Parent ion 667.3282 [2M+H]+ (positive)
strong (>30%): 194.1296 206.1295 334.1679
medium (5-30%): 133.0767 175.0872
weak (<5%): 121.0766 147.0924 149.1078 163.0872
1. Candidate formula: C16H20FN5O2
2. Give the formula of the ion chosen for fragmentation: C32H41F2N10O4+
3. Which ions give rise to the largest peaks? 334.1679 C16H21FN5O2+
4. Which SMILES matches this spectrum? CN1C(=O)CCC(CNC(=O)c2cc(F)c[nH]2)C1c1cnn(C)c1
5. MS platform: Bruker timsTOF Pro 2
6. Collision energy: 20/40/60 eV combined
7. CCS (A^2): 263.0
